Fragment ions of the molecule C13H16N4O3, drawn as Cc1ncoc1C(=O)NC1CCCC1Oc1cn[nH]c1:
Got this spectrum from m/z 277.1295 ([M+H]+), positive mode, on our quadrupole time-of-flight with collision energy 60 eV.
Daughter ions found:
(82.029 100.0) C4H4NO+, (83.013 2.3),
(84.044 3.3) C4H6NO+, (85.040 12.4) C3H5N2O+,
(110.024 32.5) C5H4NO2+
